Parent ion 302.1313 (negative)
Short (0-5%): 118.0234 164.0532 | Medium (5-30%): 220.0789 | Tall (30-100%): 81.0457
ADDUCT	[M-H]-
CANDIDATE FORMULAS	C17H22NO2P (-0.8 ppm), C16H18FN3O2 (+0.9 ppm), C10H23ClFN3O4 (+8.1 ppm); 28 CHNOPSFCl formulas within 10 ppm
FORMULA	C16H18FN3O2
SMILES	Cn1nccc1C(=O)NCC1CCOC1c1ccc(F)cc1
INSTRUMENT	Bruker timsTOF Pro 2
COLLISION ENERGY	40 eV
CCS	171.6
